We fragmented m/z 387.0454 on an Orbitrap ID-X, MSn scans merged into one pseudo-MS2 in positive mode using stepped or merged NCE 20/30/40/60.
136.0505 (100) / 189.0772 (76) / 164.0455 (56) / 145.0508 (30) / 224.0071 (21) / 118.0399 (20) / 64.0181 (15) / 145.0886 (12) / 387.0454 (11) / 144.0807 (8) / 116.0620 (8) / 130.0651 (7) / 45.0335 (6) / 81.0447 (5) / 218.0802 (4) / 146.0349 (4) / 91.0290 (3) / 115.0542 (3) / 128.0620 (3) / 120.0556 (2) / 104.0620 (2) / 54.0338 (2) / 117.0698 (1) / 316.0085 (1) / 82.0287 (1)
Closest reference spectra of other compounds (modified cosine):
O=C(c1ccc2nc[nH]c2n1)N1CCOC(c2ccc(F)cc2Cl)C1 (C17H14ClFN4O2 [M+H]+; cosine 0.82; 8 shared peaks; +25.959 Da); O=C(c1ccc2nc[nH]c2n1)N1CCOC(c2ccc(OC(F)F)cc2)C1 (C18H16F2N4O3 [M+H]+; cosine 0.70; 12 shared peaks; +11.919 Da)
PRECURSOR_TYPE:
[M+H]+
What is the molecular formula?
C17H15BrN4O2
Fragment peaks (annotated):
224.0071 C10H11BrN+, 189.0772 C9H9N4O+, 145.0508 C7H5N4+, 118.0399 C6H4N3+, 64.0181 C4H2N+
Compound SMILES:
O=C(c1ccc2[nH]cnc2n1)N1CCOC(c2ccc(Br)cc2)C1
